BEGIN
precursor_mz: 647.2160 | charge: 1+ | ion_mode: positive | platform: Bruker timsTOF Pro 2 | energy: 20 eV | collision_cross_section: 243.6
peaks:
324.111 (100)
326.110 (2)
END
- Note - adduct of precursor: [2M+H]+
- Monoisotopic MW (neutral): 323.1037
- Anyone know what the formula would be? C15H18ClN3O3
